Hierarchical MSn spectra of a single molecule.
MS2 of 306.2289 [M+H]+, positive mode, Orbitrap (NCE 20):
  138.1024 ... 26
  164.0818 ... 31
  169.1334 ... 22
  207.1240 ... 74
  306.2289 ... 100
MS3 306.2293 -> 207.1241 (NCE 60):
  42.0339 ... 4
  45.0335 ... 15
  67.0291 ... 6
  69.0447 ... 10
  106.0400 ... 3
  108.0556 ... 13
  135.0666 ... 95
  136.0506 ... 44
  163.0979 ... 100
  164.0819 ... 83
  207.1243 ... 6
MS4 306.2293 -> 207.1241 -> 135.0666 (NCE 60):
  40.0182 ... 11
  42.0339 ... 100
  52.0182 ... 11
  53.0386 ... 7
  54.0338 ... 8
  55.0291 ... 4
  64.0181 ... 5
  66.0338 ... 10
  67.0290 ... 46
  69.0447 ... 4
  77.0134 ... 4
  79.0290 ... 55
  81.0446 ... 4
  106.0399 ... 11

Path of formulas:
C16H28N5O+ -(C6H13N)-> C10H15N4O+ -(C4H8O)-> C6H7N4+
Neutral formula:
C16H27N5O
Assigned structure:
Cc1nn2c(c1C(=O)NCCN1CCCC(C)C1)NCCC2
